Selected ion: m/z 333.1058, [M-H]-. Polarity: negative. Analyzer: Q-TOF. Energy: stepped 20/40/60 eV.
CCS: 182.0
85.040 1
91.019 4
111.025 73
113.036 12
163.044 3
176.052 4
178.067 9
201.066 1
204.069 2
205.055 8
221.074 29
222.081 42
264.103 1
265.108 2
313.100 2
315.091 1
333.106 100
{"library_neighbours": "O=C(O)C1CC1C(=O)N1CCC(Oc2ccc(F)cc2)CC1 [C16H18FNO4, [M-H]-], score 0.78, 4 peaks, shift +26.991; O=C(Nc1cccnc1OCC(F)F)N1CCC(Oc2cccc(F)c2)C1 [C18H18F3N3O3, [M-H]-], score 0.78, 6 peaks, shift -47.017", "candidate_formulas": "C17H16F2N2O3 (+0.5 ppm), C20H18N2OS (-2.7 ppm), C9H21ClF2N6OS (-7.0 ppm); 77 CHNOPSFCl formulas within 10 ppm", "formula": "C17H16F2N2O3", "groups": "amide, benzene ring, aryl fluoride", "smiles": "CC(NC(=O)c1ccc(F)c(COc2ccc(F)cc2)c1)C(N)=O"}
